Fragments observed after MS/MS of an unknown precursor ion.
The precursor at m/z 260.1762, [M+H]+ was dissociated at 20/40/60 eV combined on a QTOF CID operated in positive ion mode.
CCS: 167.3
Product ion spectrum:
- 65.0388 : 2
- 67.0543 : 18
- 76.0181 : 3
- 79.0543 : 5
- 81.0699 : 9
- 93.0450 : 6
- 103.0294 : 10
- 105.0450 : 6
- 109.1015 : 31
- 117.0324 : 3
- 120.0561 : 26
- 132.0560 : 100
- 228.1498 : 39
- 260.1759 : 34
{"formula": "C15H21N3O", "smiles": "COCCC1(CNc2ccc(C#N)nc2)CCCC1"}
